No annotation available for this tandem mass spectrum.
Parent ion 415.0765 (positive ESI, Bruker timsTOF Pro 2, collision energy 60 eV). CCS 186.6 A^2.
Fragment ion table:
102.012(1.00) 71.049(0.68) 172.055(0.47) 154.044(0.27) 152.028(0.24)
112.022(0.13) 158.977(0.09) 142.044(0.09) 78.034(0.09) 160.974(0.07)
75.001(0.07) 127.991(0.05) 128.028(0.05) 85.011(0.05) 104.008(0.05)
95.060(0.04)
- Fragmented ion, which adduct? [M+H]+
- Precursor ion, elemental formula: C17H21Cl2N4O2S+
- Formula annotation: C17H20Cl2N4O2S
- Structural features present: urea, benzene ring, aryl chloride
- Any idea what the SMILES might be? CC(C)(CNC(=O)Nc1nnc(C2CCCO2)s1)c1ccc(Cl)c(Cl)c1
